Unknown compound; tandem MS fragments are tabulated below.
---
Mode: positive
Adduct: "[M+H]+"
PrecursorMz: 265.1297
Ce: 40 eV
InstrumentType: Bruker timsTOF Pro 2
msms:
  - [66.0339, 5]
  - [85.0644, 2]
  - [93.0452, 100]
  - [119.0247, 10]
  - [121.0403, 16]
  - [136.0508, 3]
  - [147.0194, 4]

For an [M+H]+ ion, the uncharged species has mass 265.1297 - 1.0073 = 264.1224 Da.
Mass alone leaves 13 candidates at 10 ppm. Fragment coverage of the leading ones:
C12H16N4O3 +0.7 ppm, 100%
C10H18F2N4S +1.5 ppm, 76%
C10H13FN8 -8.7 ppm, 97%
C12H16F4N2 -9.6 ppm, 84%
C10H15F3N4O +9.9 ppm, 76%
Anyone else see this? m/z 147.0194 fits C7H3N2O2+ from C12H16N4O3 but nothing from C10H13FN8.
Given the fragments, C12H16N4O3 is the most plausible formula (+0.7 ppm; RDBE 7).
Assigned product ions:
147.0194 C7H3N2O2+, loss of C5H14N2O
136.0508 C6H6N3O+, loss of C6H11NO2
121.0403 C6H5N2O+, loss of C6H12N2O2
119.0247 C6H3N2O+, loss of C6H14N2O2
93.0452 C5H5N2+, loss of C7H12N2O3
66.0339 C4H4N+, loss of C8H13N3O3
Confirmed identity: 5-{[(3-methyloxolan-3-yl)carbamoyl]amino}pyridine-2-carboxamide, C12H16N4O3, CC1(NC(=O)Nc2ccc(C(N)=O)nc2)CCOC1
